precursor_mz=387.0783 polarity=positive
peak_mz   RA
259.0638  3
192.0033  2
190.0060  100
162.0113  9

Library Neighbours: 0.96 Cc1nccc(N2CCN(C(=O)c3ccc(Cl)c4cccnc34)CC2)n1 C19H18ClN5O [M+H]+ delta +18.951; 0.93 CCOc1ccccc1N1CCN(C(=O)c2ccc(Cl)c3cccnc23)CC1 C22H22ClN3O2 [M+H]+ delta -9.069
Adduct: [M+H]+
Formula: C19H16Cl2N4O
Fragments: 259.0638 C14H12ClN2O+; 190.0060 C10H5ClNO+; 162.0113 C9H5ClN+
Smiles: O=C(c1ccc(Cl)c2cccnc12)N1CCN(c2ccncc2Cl)CC1
Instrument: Bruker timsTOF Pro 2
Collision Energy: 40 eV
Ccs: 190.1
